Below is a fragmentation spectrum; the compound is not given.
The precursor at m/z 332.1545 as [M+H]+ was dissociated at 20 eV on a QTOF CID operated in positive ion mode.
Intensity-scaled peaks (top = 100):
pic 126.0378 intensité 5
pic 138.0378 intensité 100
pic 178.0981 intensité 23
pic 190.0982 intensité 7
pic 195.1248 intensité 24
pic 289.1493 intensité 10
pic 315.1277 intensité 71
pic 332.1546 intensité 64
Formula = C16H21N5OS
Groups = amide, secondary amine, pyrazole, thiazole
Smiles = c12sc(CNCC3CCn4ncc(C(N)=O)c4C3)nc1CCC2
